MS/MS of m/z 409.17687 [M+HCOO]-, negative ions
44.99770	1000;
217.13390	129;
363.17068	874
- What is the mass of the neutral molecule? 364.1787
- Possible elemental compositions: C22H24N2O3 (-0.1 ppm), C12H22F2N8O3 (+1.0 ppm), C11H26F2N4O7 (+4.7 ppm); 30 CHNOPSFCl formulas within 5 ppm
- Deduce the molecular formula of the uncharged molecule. C22H24N2O3
- For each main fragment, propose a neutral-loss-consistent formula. 363.17068 C22H23N2O3-, 217.13390 C13H17N2O-
- Proposed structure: Cc1ccccc1C(=O)NC1CCN(C(=O)C2COc3ccccc32)CC1
- Instrument: Orbitrap ID-X
- Which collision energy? NCE 15
